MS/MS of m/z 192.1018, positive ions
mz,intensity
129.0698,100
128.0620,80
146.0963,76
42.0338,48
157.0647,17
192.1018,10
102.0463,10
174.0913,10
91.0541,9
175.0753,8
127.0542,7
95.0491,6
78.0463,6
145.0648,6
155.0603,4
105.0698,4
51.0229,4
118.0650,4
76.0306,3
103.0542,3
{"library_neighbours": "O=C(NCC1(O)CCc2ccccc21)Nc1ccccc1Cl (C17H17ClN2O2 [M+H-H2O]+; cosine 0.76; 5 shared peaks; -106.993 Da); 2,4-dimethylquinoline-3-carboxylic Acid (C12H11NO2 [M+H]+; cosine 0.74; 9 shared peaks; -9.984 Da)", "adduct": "[M+H]+", "neutral_mass": "191.0946", "formula": "C11H13NO2", "neutral_losses": "CH2O2 (formic acid (or H2O + CO)) to 146.0963", "diagnostic_ions": "91.0541 = benzyl/tropylium", "smiles": "C1(c2ccccc2)CC(N)(C(=O)O)C1", "instrument": "Orbitrap ID-X, MSn scans merged into one pseudo-MS2", "collision_energy": "merged NCE 15/20/40/60"}
